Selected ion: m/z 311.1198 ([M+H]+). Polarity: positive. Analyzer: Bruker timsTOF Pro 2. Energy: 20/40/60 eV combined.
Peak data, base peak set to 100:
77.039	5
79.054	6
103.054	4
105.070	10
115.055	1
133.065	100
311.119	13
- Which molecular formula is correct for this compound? C18H15FN2O2
- Can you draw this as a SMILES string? c1cc(CCc2nc3cc(F)ccc3c(=O)[nH]2)cc2c1OCC2
